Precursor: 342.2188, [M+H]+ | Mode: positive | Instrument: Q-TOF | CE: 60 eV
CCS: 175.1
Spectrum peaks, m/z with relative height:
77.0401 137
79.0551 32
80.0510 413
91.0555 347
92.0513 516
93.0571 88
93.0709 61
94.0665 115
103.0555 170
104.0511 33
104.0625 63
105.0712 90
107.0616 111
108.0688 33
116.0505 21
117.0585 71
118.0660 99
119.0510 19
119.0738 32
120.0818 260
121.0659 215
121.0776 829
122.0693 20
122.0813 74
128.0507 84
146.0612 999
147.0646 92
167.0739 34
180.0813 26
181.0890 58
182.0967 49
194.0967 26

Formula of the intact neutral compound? C20H27N3O2. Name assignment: 1-({3-[(tert-butoxy)methyl]phenyl}methyl)-3-methyl-3-[(pyridin-4-yl)methyl]urea. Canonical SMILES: CN(Cc1ccncc1)C(=O)NCc1cccc(COC(C)(C)C)c1.
